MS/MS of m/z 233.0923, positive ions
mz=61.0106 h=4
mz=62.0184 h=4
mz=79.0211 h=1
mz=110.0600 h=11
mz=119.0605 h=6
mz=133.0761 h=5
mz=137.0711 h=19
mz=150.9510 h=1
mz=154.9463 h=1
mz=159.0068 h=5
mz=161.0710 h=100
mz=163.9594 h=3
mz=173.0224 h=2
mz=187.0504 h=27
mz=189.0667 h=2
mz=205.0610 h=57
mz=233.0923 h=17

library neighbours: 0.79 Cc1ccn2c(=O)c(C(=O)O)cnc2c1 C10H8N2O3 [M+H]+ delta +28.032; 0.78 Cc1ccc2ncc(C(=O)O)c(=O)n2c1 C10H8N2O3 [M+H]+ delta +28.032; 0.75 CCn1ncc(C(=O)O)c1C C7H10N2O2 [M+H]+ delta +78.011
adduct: [M+NH4]+
candidate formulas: C12H9NO3 (+1.1 ppm), C10H11F2NS (+2.1 ppm), C5H15ClN3O2P (-2.6 ppm), C6H15Cl2N3O (-3.5 ppm), C9H10FNO4 (-4.2 ppm); 6 CHNOPSFCl formulas within 5 ppm
formula: C12H9NO3
smiles: O=C(O)c1ncccc1Oc1ccccc1
instrument: Orbitrap ID-X
collision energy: 30% (normalized)
